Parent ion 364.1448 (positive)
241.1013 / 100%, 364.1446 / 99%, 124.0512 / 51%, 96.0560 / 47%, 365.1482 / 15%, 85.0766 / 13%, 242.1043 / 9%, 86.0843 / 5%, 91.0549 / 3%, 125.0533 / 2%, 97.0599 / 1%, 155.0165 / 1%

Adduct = [M+H]+
Neutral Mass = 363.1365
Formula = C16H21N5O3S
Precursor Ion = C16H22N5O3S+
Fragments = 241.1013 C11H17N2O2S+; 124.0512 C5H6N3O+; 96.0560 C4H6N3+
Smiles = Cc1ccc(S(=O)(=O)N2CCN(C(=O)CCc3nnc[nH]3)CC2)cc1
Instrument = Bruker timsTOF Pro 2
Collision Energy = stepped 20/40/60 eV
Ccs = 180.4
